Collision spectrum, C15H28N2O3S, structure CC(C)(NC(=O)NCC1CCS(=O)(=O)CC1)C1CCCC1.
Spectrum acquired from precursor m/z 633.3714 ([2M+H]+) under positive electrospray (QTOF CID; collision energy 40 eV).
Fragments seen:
111.117 10
147.048 7
164.075 100
190.053 5
207.080 31
317.189 27
